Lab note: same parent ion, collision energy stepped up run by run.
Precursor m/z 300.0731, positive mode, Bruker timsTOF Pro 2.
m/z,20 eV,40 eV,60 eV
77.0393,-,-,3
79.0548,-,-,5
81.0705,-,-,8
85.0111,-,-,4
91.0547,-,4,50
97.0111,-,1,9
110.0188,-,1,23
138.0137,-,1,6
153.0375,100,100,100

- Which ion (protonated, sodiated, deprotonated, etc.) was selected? [M+H]+
- Annotate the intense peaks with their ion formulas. 153.0375 C8H9OS+; 110.0188 C6H6S+
- Anyone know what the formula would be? C13H17NO3S2
- SMILES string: CCc1cc(C(=O)NC2(C(=O)O)CCSC2)sc1C
